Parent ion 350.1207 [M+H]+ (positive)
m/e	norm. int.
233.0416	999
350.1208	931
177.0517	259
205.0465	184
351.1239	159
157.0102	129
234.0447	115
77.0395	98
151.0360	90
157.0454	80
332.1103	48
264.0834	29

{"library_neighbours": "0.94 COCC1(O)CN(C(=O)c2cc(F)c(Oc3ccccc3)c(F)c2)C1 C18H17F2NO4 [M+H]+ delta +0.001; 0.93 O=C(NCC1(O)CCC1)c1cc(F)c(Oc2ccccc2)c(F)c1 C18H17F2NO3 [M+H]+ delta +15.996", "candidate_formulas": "C18H17F2NO4 (+2.5 ppm), C13H23F4NOS2 (-6.6 ppm), C13H16ClN9O (-9.2 ppm); 83 CHNOPSFCl formulas within 10 ppm", "formula": "C18H17F2NO4", "name": "rac-3,5-difluoro-N-[(3R,4S)-4-hydroxyoxolan-3-yl]-N-methyl-4-phenoxybenzamide", "smiles": "CN(C(=O)c1cc(F)c(Oc2ccccc2)c(F)c1)C1COCC1O", "instrument": "Bruker timsTOF Pro 2", "collision_energy": "20/40/60 eV combined", "ccs": "184.1"}
